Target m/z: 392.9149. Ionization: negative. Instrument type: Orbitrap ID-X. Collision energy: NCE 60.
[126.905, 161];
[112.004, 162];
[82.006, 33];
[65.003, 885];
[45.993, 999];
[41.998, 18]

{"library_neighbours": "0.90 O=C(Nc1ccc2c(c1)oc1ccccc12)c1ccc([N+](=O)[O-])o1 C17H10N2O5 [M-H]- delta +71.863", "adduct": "[M+Cl]-", "formula": "C11H7IN2O4", "fragments": "112.004 C4H2NO3-, 65.003 C4HO-, 45.993 NO2-", "groups": "amide, nitro, benzene ring, furan", "smiles": "O=C(Nc1ccc(I)cc1)c1ccc([N+](=O)[O-])o1"}
